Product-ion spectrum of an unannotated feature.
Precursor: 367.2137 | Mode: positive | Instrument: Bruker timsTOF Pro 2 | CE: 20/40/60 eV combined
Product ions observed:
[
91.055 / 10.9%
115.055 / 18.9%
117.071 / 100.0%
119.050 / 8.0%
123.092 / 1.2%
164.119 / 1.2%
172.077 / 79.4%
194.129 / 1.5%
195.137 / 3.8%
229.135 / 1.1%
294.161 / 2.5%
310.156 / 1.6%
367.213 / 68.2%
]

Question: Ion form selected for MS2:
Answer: [M+H]+
Question: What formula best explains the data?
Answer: C21H26N4O2
Question: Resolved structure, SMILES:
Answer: Cc1ccc(-c2cnc(Cn3nc(C)c(C4COCCN4C)c3C)o2)cc1
